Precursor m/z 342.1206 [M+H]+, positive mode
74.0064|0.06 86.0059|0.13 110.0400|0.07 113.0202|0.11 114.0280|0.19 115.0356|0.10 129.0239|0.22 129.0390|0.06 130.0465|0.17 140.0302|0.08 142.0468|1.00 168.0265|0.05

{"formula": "C14H17F2N5OS", "fragments": "142.0468 C7H6F2N+; 140.0302 C7H4F2N+; 130.0465 C6H6F2N+; 115.0356 C6H5F2+; 114.0280 C6H4F2+; 113.0202 C6H3F2+; 110.0400 C6H5FN+; 86.0059 C3H4NS+", "smiles": "c1(F)cc(NC(=O)CSCc2nnnn2CCCC)ccc1F", "instrument": "Bruker timsTOF Pro 2", "collision_energy": "60 eV", "ccs": "182.2"}
